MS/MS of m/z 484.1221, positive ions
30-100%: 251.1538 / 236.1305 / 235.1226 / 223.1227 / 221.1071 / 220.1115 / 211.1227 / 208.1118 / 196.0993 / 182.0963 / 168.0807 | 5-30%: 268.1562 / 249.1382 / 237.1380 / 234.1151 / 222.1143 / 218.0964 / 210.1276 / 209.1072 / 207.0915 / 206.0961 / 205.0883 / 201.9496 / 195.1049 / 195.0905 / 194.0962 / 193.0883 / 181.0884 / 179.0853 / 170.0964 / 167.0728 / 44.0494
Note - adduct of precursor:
[M+H]+
State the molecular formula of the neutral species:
C24H26BrN3O3
Which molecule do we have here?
nicergoline
What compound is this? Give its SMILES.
COC12CC(COC(=O)c3cncc(Br)c3)CN(C)C1Cc1cn(C)c3cccc2c13
Instrument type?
Orbitrap ID-X
Energy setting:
NCE 60%
